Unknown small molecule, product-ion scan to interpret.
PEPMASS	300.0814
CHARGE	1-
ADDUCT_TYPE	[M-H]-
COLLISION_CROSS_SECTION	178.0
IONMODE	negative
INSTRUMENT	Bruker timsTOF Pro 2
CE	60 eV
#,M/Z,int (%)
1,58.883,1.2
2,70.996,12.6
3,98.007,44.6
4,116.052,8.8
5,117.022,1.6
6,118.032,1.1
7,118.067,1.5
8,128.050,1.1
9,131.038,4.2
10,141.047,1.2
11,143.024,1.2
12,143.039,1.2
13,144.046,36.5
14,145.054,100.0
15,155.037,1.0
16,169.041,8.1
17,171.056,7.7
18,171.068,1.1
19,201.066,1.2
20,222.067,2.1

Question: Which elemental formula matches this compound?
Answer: C15H15N3O2S
Question: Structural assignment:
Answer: Cc1csc(CNC(=O)c2ccc3c(c2)CCC(=O)N3)n1
Question: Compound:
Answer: N-[(4-methyl-1,3-thiazol-2-yl)methyl]-2-oxo-1,2,3,4-tetrahydroquinoline-6-carboxamide
